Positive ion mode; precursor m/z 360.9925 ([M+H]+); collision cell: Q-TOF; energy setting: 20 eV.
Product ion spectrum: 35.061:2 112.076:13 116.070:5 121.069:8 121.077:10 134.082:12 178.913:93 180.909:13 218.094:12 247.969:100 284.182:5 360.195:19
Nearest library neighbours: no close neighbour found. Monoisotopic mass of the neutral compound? 359.9851. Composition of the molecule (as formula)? C12H10Cl2N4O3S. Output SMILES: NC(=O)c1noc(C2CCCN2C(=O)c2cc(Cl)sc2Cl)n1.
